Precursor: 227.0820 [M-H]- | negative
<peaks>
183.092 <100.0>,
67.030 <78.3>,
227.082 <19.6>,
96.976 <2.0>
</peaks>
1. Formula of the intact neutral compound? C13H12N2O2
2. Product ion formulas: 183.092 C12H11N2-; 67.030 C3H3N2-
3. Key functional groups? carboxylic acid; benzene ring; imidazole
4. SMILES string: O=C(O)C=Cc1ccc(Cn2ccnc2)cc1
5. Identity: ozagrel
6. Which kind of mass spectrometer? Orbitrap ID-X
7. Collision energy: NCE 20%
